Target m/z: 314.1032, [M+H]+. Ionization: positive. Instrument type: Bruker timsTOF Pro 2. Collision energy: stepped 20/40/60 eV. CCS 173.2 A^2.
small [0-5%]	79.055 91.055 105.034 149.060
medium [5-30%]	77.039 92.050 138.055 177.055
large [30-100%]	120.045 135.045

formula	C17H15NO5
rdbe	11
smiles	O=C(CCc1ccc2c(c1)OCO2)Nc1ccccc1C(=O)O
